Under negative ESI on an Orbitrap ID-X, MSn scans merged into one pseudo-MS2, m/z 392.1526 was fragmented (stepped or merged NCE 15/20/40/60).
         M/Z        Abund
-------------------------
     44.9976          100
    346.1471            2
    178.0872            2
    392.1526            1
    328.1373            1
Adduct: [M+HCOO]-
Neutral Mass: 347.1555
Formula: C19H25NO3S
Smiles: COc1ccc(CCC(=O)NCCC(CCO)c2cccs2)cc1
